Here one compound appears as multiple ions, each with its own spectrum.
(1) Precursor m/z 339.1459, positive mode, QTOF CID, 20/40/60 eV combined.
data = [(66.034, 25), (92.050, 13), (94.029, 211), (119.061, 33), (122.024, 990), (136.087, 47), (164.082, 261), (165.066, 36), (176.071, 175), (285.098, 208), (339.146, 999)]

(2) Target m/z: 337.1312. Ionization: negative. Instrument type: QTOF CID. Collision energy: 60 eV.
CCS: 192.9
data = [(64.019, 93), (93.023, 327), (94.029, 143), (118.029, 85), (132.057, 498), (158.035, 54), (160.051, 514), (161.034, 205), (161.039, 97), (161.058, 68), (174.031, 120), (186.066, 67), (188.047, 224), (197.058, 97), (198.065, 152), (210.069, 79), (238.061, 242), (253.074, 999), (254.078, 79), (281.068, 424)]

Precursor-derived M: 338.1386 from 339.1459 as [M+H]+; 338.1385 from 337.1312 as [M-H]-.
1. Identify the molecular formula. C18H18N4O3
2. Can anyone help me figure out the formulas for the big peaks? from the [M-H]- precursor, 281.068 C14H9N4O3-, 253.074 C13H9N4O2-, 238.061 C13H8N3O2-, 160.051 C8H6N3O-, 132.057 C7H6N3-
3. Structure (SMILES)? Cn1nc(-c2ccco2)cc1NC(=O)c1ccc(OCC2CC2)nc1
